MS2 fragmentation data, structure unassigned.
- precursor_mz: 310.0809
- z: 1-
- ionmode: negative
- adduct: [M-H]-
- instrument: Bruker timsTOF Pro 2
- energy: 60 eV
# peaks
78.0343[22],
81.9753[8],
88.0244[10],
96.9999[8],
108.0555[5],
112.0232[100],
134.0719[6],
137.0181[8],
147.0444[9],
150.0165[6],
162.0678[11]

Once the [M-H]- adduct is accounted for, M = 310.0809 + 1.0073 = 311.0882 Da.
formula_candidates=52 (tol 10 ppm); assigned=C12H17N5OS2; error=+2.3 ppm; rdbe=7
Assigned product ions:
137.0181 C6H5N2S-, loss of C6H11N3OS
112.0232 C5H6NS-, loss of C7H10N4OS
96.9999 C4H3NS-, loss of C8H13N4OS
81.9753 C3NS-, loss of C9H16N4OS
Product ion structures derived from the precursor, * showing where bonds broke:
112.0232 *c1ncc(CC)s1
81.9753 *c1cnc(*)s1
Formula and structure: C12H17N5OS2; N(C)(Cc1ncc(CC)s1)C(=O)Nc1nnc(CC)s1
